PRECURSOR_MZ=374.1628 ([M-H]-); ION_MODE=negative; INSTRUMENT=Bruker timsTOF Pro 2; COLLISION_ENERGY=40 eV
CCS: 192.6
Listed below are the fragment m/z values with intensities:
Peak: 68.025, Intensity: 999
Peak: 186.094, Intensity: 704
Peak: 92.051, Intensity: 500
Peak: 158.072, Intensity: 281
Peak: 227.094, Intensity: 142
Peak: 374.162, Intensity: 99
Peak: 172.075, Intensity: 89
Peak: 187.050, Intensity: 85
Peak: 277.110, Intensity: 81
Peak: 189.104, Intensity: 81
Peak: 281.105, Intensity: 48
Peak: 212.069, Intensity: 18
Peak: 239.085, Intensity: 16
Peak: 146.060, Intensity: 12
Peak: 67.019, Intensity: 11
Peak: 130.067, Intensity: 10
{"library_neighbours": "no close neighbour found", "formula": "C21H21N5O2", "groups": "amide, benzene ring, pyrrolidine", "smiles": "O=C(Nc1ccccc1)C1CCCN1C(=O)c1ccc(Cn2cncn2)cc1"}
